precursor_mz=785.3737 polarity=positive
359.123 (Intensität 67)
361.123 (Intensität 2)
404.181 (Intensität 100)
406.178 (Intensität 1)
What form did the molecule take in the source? [2M+Na]+
Which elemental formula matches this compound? C19H23N7O2
Structure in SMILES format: CN(C)C(=O)Nc1cccc(CNC(=O)c2cn(C)nc2-c2cnn(C)c2)c1
Instrument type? Bruker timsTOF Pro 2
Collision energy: 60 eV
Collision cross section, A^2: 268.0
